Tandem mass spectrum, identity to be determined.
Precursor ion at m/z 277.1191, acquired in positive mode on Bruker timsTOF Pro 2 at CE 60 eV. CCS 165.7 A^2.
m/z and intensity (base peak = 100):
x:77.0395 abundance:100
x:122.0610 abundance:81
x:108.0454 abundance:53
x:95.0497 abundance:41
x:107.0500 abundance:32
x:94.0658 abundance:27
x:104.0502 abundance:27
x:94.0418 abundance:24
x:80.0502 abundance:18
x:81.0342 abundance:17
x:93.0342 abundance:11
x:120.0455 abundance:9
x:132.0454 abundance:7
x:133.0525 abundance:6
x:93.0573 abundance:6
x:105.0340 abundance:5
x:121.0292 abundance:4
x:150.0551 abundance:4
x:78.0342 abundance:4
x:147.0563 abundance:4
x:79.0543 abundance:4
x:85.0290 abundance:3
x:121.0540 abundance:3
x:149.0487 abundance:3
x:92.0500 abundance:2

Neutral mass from [M+H]+: 277.1191 - 1.0073 = 276.1118 Da.
25 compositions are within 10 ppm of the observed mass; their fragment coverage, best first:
C14H16N2O4 +3.0 ppm, 100%
C12H13FN6O -6.0 ppm, 98%
C8H17N6O3P +6.7 ppm, 97%
C12H18F2N2OS +3.7 ppm, 95%
In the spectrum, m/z 121.0292 is attributed to C7H5O2+ from C14H16N2O4, which C12H13FN6O cannot reproduce.
With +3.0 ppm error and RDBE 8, C14H16N2O4 fits the fragments better than the alternatives.
Reading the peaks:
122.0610 C7H8NO+, loss of C7H9NO3
108.0454 C6H6NO+, loss of C8H11NO3
107.0500 C7H7O+, loss of C7H10N2O3
95.0497 C6H7O+, loss of C8H10N2O3
77.0395 C6H5+, loss of C8H12N2O4; phenyl
Bond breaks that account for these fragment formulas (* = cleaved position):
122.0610 *COc1ccc(N*)cc1
108.0454 *Nc1ccc(O*)cc1
107.0500 *COc1ccc(*)cc1
95.0497 *Oc1ccc(*)cc1
Assigned: N-(4-ethoxyphenyl)-2-[(5-methyl-1,2-oxazol-3-yl)oxy]acetamide / C14H16N2O4 / CCOc1ccc(NC(=O)COc2cc(C)on2)cc1
